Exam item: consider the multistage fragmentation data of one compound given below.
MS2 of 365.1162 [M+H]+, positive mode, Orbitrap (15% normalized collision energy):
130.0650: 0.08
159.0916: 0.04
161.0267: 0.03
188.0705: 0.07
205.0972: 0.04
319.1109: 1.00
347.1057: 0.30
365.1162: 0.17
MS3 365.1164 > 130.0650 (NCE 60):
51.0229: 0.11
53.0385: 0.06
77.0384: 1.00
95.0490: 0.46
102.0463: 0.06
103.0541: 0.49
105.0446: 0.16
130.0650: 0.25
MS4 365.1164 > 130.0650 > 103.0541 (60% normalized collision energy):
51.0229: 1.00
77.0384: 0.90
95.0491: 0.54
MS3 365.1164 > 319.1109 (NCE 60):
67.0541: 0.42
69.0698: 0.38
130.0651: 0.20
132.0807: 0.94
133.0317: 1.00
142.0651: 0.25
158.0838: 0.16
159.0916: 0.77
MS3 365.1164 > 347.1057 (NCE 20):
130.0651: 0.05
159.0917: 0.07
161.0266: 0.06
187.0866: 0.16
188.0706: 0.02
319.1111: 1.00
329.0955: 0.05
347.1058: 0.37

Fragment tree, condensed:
C17H21N2O5S+ -(C8H13NO5S)-> C9H8N+ -(CHN)-> C8H7+
C17H21N2O5S+ -(CH2O2)-> C16H19N2O3S+
C17H21N2O5S+ -(H2O)-> C17H19N2O4S+
{"formula": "C17H20N2O5S", "smiles": "O=C(CC1CCS(=O)(=O)C1)NC(Cc1c[nH]c2ccccc12)C(=O)O"}
